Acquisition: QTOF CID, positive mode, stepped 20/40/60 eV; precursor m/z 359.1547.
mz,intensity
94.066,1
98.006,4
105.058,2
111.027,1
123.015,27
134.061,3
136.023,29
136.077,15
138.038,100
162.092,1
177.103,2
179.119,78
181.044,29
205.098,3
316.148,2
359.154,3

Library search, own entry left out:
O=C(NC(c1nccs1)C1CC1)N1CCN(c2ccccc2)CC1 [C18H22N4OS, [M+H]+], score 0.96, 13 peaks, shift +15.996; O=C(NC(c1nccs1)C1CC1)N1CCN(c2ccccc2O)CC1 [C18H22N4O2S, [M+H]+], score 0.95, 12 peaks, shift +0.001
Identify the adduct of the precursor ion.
[M+H]+
Chemical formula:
C18H22N4O2S
Precursor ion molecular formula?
C18H23N4O2S+
Assign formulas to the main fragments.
181.044 C8H9N2OS+; 179.119 C10H15N2O+; 138.038 C7H8NS+; 136.077 C8H10NO+; 136.023 C7H6NS+; 134.061 C8H8NO+; 123.015 C6H5NS+; 98.006 C4H4NS+
Propose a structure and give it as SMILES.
C1CN(C(=O)NC(c2nccs2)C2CC2)CCN1c1cccc(O)c1
